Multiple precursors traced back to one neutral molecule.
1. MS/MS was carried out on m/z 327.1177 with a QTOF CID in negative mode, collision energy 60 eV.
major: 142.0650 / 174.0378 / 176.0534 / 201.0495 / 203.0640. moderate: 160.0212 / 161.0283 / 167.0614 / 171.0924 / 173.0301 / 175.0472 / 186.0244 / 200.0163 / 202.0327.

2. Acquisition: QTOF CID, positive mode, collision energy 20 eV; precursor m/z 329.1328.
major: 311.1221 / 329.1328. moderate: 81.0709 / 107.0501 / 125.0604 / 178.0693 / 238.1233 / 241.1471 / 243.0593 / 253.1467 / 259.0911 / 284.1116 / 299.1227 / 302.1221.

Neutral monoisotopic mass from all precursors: 328.1250 from 327.1177 as [M-H]-, 328.1255 from 329.1328 as [M+H]+.
{"formula": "C18H20N2O2S", "fragments": "from the [M+H]+ precursor, 311.1221 C18H19N2OS+, 299.1227 C17H19N2OS+, 284.1116 C17H18NOS+, 243.0593 C13H11N2OS+, 125.0604 C7H9O2+", "smiles": "C1CCc2ccc3sc(NC(=O)C4CC45CCOC5)nc3c2C1"}
